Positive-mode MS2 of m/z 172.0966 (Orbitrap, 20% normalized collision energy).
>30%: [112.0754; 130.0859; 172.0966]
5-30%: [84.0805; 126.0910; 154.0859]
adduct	[M+H]+
neutral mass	171.0895
precursor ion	C8H14NO3+
fragments	130.0859 C6H12NO2+, 126.0910 C7H12NO+, 112.0754 C6H10NO+
neutral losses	C2H2O (ketene) to 130.0859, CH2O2 (formic acid (or H2O + CO)) to 126.0910
diagnostic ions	84.0805 = tetrahydropyridinium (piperidine type)
formula	C8H13NO3
rdbe	3
groups	carboxylic acid, amide, piperidine
smiles	CC(=O)N1CCC(C(=O)O)CC1
